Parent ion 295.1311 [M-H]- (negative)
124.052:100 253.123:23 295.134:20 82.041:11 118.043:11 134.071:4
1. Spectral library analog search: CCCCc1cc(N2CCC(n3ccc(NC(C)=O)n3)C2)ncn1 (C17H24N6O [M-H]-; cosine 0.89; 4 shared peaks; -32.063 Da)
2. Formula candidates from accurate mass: C11H21FN2O6 (0.0 ppm), C7H17F5N6O (-0.1 ppm), C15H16N6O (-0.6 ppm), C9H18F2N6O3 (-8.3 ppm); 29 CHNOPSFCl formulas within 10 ppm
3. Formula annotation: C15H16N6O
4. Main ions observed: 253.123 C13H13N6-; 124.052 C5H6N3O-; 82.041 C3H4N3-
5. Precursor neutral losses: C2H2O (ketene) to 253.123
6. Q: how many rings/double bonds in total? 11
7. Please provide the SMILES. CC(=O)Nc1ccn(C2CCN(c3cccc(C#N)n3)C2)n1
8. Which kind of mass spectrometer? Bruker timsTOF Pro 2
9. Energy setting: 20 eV
10. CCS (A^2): 176.7
